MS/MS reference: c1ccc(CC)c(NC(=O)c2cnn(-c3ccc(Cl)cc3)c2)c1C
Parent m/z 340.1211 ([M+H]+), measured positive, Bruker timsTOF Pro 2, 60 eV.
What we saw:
111.0005 <0.45>
115.0442 <0.11>
123.0004 <0.22>
135.9962 <0.07>
138.0115 <0.34>
141.0455 <0.13>
142.0535 <0.60>
149.0160 <0.18>
150.0114 <0.76>
162.0117 <0.09>
163.0070 <0.18>
164.0032 <0.06>
169.0435 <0.05>
170.0484 <0.14>
177.0224 <0.23>
178.0079 <0.24>
179.0031 <0.14>
205.0171 <1.00>
CCS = 186.6
